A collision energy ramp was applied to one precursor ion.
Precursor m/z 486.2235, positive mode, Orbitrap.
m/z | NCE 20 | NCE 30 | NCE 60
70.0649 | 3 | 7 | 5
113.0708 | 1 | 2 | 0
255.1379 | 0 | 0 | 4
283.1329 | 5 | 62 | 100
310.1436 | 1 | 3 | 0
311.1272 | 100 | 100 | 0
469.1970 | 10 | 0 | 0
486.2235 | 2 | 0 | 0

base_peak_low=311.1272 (C19H19O4+); base_peak_high=283.1329 (C18H19O3+)
- Adduct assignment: [M+H]+
- Annotate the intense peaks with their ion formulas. 469.1970 C25H29N2O7+, 311.1272 C19H19O4+, 283.1329 C18H19O3+
- Molecular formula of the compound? C25H31N3O7
- Compound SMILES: Cc1c(CC(=O)NC(CCCNC(N)=O)C(=O)O)c(=O)oc2c(C)c3occ(C(C)(C)C)c3cc12
- What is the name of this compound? EiM07-29236
